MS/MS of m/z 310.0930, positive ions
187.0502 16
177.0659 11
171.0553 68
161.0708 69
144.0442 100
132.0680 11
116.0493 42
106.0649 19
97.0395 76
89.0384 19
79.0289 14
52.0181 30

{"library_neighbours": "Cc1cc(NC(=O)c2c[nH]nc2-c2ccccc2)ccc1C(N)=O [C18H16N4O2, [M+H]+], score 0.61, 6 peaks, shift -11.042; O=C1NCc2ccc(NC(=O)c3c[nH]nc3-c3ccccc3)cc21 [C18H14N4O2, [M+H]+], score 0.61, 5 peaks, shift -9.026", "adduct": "[M+H]+", "candidate_formulas": "C9H18F3NO5S (-0.2 ppm), C11H16FNO8 (-0.9 ppm), C15H11N5O3 (-1.5 ppm), C10H19F4NOS2 (+4.2 ppm), C10H20ClF3NO2P (-4.9 ppm); 26 CHNOPSFCl formulas within 5 ppm", "formula": "C15H11N5O3", "fragments": "171.0553 C10H7N2O+; 161.0708 C9H9N2O+; 144.0442 C9H6NO+; 116.0493 C8H6N+; 52.0181 C3H2N+", "smiles": "NC(=O)c1nccnc1C(=O)Nc1cccc(-c2ncco2)c1", "instrument": "Orbitrap ID-X", "collision_energy": "NCE 60%"}
